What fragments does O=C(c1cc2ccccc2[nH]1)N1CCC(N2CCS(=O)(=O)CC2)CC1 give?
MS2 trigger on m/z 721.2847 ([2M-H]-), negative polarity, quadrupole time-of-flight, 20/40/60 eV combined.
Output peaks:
| M/Z | Rel. Int. |
| ----- | ----- |
| 242.130 | 12 |
| 254.130 | 4 |
| 268.146 | 3 |
| 360.139 | 100 |
CCS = 261.4
